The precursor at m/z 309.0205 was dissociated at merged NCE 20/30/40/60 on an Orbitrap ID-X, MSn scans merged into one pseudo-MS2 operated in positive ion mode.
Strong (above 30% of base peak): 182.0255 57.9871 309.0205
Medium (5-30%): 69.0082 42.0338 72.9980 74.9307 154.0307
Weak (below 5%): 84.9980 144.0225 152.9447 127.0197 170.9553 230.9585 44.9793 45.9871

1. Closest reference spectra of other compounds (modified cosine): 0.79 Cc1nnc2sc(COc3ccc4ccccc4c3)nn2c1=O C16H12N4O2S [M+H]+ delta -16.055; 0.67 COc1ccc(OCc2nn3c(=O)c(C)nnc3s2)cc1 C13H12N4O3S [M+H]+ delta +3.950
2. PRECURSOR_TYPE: [M+H]+
3. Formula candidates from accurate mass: C12H9ClN4O2S (-0.8 ppm), C7H12ClF2N2O5P (-2.7 ppm), C11H7F3O7 (-3.8 ppm); 45 CHNOPSFCl formulas within 5 ppm
4. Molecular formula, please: C12H9ClN4O2S
5. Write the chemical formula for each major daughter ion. 182.0255 C6H6N4OS+; 154.0307 C5H6N4S+
6. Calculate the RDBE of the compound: 10
7. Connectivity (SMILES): Cc1nnc2sc(COc3ccccc3Cl)nn2c1=O
8. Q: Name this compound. 7-[(2-chlorophenoxy)methyl]-3-methyl-4H-[1,3,4]thiadiazolo[2,3-c][1,2,4]triazin-4-one
